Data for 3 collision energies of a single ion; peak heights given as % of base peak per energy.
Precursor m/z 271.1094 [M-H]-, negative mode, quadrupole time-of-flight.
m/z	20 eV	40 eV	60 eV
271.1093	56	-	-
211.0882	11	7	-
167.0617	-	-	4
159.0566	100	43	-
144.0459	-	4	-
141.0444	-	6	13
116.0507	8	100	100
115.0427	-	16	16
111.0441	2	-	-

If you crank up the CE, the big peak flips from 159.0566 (C9H7N2O-) to 116.0507 (C8H6N-).
Fragment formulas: 211.0882 C13H11N2O-; 159.0566 C9H7N2O-; 141.0444 C9H5N2-; 116.0507 C8H6N-; 115.0427 C8H5N-. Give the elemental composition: C15H16N2O3. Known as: 3-{[4-(cyanomethyl)phenyl]formamido}-3-cyclopropylpropanoic acid. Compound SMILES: N#CCc1ccc(C(=O)NC(CC(=O)O)C2CC2)cc1.
